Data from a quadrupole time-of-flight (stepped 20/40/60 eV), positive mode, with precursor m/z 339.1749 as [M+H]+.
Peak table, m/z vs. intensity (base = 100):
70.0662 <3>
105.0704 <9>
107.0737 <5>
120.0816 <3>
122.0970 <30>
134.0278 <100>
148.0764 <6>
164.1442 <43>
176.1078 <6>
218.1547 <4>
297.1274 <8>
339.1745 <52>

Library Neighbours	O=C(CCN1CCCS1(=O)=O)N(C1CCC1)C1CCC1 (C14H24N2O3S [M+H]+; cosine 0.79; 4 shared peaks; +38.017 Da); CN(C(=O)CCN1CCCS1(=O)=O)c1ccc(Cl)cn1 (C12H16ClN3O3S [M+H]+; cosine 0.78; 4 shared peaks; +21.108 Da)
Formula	C17H26N2O3S
Fragments	297.1274 C14H21N2O3S+; 164.1442 C11H18N+; 134.0278 C4H8NO2S+; 122.0970 C8H12N+; 105.0704 C8H9+
Neutral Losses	C3H6 (propene) to 297.1274
Groups	amide; sulfonamide; benzene ring
Smiles	Cc1ccc(C)c(N(C(=O)CCN2CCCS2(=O)=O)C(C)C)c1
